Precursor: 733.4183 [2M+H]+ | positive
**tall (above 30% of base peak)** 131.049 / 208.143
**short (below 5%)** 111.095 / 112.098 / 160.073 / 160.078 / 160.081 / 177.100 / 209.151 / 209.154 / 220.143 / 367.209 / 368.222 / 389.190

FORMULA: C21H26N4O2
SMILES: Cc1nn(C)c(C)c1C1C(CNCc2cc3ccccc3o2)CC(=O)N1C
INSTRUMENT: Bruker timsTOF Pro 2
COLLISION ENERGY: 60 eV
CCS: 274.2
